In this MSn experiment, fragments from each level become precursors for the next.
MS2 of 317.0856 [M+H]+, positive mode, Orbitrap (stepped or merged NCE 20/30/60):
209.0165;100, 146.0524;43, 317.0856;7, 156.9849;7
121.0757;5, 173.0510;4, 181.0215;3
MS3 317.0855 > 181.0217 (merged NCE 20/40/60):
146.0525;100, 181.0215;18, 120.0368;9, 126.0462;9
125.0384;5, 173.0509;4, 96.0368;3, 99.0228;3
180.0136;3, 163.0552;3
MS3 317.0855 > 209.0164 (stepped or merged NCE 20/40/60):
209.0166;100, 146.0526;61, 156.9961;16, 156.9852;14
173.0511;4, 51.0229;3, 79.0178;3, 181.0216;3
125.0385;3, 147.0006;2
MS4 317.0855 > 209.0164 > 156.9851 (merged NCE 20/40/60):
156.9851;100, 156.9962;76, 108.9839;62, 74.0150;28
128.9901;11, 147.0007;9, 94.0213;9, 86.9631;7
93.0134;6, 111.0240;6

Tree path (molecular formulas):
C17H15ClFN2O+ -(C7H8N2O)-> C10H7ClF+
C17H15ClFN2O+ -(C6H8N2)-> C11H7ClFO+
Formula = C17H14ClFN2O
Smiles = Fc1ccc(-c2ccc(CNCc3ccncc3)o2)cc1Cl
Name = 1-[5-(3-chloro-4-fluorophenyl)furan-2-yl]-N-(pyridin-4-ylmethyl)methanamine
